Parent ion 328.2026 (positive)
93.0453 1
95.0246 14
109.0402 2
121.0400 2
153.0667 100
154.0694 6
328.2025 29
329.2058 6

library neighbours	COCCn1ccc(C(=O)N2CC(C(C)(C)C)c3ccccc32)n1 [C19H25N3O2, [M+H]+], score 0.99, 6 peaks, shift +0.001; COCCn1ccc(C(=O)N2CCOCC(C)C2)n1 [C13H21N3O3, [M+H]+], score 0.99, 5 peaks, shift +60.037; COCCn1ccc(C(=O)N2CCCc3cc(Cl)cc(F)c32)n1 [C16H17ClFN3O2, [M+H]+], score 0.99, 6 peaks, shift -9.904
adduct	[M+H]+
formula	C19H25N3O2
groups	amide; methoxy; benzene ring; pyrazole
smiles	COCCn1ccc(C(=O)N2c3ccccc3CCC2C(C)C)n1
instrument	Bruker timsTOF Pro 2
collision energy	20/40/60 eV combined
ccs	179.6
